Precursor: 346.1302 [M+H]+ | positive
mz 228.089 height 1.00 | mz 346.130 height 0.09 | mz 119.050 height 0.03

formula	C19H15N5O2
fragments	228.089 C11H10N5O+, 119.050 C8H7O+
rdbe	15
groups	benzene ring, pyrazole, pyrimidine
smiles	O=c1[nH]c(NC2COc3ccccc32)nc2c1cnn2-c1ccccc1
instrument	Bruker timsTOF Pro 2
collision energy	20 eV
ccs	183.9
